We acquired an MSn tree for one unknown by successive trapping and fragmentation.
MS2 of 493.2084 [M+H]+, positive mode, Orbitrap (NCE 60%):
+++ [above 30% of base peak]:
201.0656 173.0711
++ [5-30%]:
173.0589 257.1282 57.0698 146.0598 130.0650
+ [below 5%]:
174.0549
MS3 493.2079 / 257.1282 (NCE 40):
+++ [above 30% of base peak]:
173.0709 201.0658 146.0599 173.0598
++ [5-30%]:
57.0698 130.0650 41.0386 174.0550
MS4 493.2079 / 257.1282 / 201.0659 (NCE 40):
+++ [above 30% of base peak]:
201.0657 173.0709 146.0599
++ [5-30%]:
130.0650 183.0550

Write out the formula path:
C26H29N4O6+, minus C11H12N2O4 gives C15H17N2O2+, minus C4H8 gives C11H9N2O2+
FORMULA: C26H28N4O6
NAME: 6-(4-BUTOXYPHENYL)-2-{[3-(3,4,5-TRIMETHOXYPHENYL)-1,2,4-OXADIAZOL-5-YL]METHYL}-2,3-DIHYDROPYRIDAZIN-3-ONE
SMILES: CCCCOc1ccc(-c2ccc(=O)n(Cc3nc(-c4cc(OC)c(OC)c(OC)c4)no3)n2)cc1
